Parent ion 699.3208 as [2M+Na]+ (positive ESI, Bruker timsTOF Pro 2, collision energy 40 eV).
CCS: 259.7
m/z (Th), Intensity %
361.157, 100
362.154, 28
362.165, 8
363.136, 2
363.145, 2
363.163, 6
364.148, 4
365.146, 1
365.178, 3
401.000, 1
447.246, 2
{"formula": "C17H26N2O3S", "rdbe": "6"}
